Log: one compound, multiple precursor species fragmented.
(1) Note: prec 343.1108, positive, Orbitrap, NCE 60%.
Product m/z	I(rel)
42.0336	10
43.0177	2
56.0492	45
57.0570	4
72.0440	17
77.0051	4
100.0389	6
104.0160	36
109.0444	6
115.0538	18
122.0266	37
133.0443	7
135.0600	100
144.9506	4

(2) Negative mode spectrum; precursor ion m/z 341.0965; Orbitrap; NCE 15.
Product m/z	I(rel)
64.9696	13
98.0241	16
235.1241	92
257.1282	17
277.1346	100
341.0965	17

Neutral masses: 342.1035 from 343.1108 as [M+H]+; 342.1038 from 341.0965 as [M-H]-.
Proposed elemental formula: C15H19FN2O4S. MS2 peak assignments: from the [M+H]+ precursor, 135.0600 C9H8F+, 122.0266 C3H8NO2S+, 115.0538 C9H7+, 104.0160 C3H6NOS+, 56.0492 C3H6N+. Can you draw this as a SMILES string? CC(=O)NCC(=O)N1CCC(c2ccccc2F)S(=O)(=O)CC1.
